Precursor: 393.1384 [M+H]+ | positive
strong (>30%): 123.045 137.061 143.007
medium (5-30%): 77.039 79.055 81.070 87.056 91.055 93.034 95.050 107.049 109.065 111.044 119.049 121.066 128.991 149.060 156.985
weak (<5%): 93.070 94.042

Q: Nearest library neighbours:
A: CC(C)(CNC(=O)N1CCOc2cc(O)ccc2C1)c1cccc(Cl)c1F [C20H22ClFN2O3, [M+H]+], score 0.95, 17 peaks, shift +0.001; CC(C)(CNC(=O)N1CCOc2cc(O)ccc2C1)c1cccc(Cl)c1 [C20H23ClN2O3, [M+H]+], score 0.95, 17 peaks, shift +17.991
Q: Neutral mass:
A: 392.1303
Q: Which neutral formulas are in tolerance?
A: C20H22ClFN2O3 (+2.1 ppm), C15H23Cl2FN6O (+4.3 ppm), C18H26F2O3S2 (+5.1 ppm); 151 CHNOPSFCl formulas within 10 ppm
Q: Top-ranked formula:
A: C20H22ClFN2O3
Q: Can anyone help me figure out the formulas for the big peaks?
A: 109.065 C7H9O+, 93.034 C6H5O+, 91.055 C7H7+
Q: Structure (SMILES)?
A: c1c(F)ccc(C(C)(C)CNC(=O)N2CCOc3cc(O)ccc3C2)c1Cl
Q: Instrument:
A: Bruker timsTOF Pro 2
Q: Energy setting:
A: 60 eV
Q: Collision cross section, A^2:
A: 180.0
